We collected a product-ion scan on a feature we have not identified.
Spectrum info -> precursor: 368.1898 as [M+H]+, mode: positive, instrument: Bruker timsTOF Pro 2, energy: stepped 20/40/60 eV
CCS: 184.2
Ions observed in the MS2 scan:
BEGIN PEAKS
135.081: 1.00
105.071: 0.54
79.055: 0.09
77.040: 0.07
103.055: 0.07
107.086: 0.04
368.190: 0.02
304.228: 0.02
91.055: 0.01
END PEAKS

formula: C19H29NO4S
smiles: c1(OC)ccc(C)cc1CS(=O)(=O)CC(=O)N(C)C1CCCCC1C
